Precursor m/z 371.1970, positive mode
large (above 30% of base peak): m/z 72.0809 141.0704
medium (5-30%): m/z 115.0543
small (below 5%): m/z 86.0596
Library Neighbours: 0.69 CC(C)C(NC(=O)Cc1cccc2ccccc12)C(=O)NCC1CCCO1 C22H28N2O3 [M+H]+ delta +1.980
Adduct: [M+H]+
Formula: C21H26N2O4
Groups: carboxylic acid; amide; benzene ring
Smiles: CC(CNC(=O)C(NC(=O)Cc1ccc2ccccc2c1)C(C)C)C(=O)O
Instrument: Bruker timsTOF Pro 2
Collision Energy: 60 eV
Ccs: 192.8
